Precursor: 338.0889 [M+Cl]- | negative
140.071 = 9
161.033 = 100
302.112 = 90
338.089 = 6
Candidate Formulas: C13H16F3N3O2 (+0.1 ppm), C8H22N3O7P (-0.1 ppm), C9H22ClN3O6 (-0.7 ppm), C11H13N9O2 (+0.9 ppm), C10H23ClFN3O2S (+3.8 ppm); 16 CHNOPSFCl formulas within 5 ppm
Formula: C13H16F3N3O2
Fragments: 302.112 C13H15F3N3O2-, 161.033 C6H4F3N2-, 140.071 C7H10NO2-
Smiles: O=C(Nc1ccc(C(F)(F)F)nc1)NC1(CO)CCCC1
Instrument: Orbitrap ID-X
Collision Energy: NCE 20
